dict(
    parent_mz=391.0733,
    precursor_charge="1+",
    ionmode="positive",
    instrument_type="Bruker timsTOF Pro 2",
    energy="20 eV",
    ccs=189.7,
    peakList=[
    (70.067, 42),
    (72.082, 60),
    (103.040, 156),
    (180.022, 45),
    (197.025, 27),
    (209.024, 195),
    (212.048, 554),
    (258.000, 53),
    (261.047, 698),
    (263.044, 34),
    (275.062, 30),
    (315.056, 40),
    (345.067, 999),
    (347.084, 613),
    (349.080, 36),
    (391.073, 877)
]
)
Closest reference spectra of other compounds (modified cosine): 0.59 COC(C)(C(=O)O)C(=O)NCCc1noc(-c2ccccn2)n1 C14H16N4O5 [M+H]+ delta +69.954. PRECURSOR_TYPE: [M+H]+. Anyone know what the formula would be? C15H19ClN2O6S. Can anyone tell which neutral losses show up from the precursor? CO2 (carbon dioxide) to 347.084, CH2O2 (formic acid (or H2O + CO)) to 345.067. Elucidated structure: C(=O)(Nc1ccc(Cl)c(S(=O)(=O)N2CCCC2)c1)C(C)(OC)C(=O)O.
